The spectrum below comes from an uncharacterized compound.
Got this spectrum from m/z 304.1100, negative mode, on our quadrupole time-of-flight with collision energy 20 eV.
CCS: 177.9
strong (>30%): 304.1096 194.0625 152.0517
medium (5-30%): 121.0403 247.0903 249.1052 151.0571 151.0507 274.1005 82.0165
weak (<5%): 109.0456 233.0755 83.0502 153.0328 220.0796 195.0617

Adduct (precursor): [M-H]-
What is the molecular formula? C15H16FN3O3
What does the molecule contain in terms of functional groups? amide, benzene ring, pyrazole, aryl fluoride
Q: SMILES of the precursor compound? Cc1cc(C(=O)NC2COCC2Oc2cn[nH]c2)ccc1F
